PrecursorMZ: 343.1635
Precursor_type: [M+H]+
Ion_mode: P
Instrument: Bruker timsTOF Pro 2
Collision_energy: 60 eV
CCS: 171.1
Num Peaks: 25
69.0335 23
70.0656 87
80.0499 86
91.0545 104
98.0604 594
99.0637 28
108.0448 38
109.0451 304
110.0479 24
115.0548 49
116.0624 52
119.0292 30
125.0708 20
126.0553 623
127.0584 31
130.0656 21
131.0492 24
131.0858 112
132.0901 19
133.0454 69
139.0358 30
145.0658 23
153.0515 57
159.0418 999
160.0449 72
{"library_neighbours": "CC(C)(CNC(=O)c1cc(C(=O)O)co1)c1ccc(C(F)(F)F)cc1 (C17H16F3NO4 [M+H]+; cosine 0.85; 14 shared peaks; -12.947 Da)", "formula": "C17H21F3N2O2", "fragments": "126.0553 C6H8NO2+, 109.0451 C7H6F+, 98.0604 C5H8NO+", "groups": "amide, lactam, benzene ring, trifluoromethyl", "smiles": "c1cc(C(C)(C)CNC(=O)C2CCNC(=O)C2)ccc1C(F)(F)F"}
